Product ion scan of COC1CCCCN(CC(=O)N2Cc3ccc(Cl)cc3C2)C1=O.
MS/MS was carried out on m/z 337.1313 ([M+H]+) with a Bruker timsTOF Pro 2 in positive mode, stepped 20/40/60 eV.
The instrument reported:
m/e,I(rel)
97.0268,8
114.0357,7
145.1587,6
156.1037,20
164.0291,5
174.0573,8
184.0968,100
188.1250,8
214.0543,9
